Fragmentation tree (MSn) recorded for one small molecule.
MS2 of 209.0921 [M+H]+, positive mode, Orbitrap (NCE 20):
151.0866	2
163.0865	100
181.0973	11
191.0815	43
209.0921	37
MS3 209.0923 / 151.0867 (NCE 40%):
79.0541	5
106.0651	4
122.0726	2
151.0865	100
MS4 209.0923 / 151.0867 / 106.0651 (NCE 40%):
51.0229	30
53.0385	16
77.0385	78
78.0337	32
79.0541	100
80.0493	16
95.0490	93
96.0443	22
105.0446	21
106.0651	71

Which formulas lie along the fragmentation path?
C10H13N2O3+, minus C2H2O2 gives C8H11N2O+, minus CH3NO gives C7H8N+
{"formula": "C10H12N2O3", "smiles": "OC(=O)Cn1ncc2c(c1=O)CCCC2"}
